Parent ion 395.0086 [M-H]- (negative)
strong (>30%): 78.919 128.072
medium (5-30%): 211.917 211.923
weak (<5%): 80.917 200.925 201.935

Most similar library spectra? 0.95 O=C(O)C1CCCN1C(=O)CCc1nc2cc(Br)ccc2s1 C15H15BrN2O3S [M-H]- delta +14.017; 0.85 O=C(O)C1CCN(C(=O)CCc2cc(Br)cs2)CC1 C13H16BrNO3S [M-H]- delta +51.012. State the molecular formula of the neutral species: C16H17BrN2O3S. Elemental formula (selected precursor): C16H16BrN2O3S-. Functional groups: carboxylic acid; amide; benzene ring; piperidine; thiazole; aryl bromide. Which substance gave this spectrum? 1-[3-(5-bromo-1,3-benzothiazol-2-yl)propanoyl]piperidine-4-carboxylic acid. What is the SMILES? s1c(CCC(=O)N2CCC(C(=O)O)CC2)nc2cc(Br)ccc12. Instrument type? Bruker timsTOF Pro 2. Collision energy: 60 eV. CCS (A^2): 192.6.
